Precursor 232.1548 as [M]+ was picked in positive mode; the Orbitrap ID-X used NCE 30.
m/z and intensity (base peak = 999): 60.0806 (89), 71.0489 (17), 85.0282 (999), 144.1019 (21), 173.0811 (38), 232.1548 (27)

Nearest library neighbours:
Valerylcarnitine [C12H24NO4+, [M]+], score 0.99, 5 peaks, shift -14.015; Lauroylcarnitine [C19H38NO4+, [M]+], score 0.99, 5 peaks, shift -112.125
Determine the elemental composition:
C11H22NO4+
Compound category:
Fatty acid esters
Biosynthetic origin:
Fatty acids > Fatty esters > Fatty acyl carnitines
Assigned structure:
CCCC(=O)OC(CC(=O)O)C[N+](C)(C)C
Title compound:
O-Butanoylcarnitine
In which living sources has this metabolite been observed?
Homo sapiens, Caenorhabditis elegans
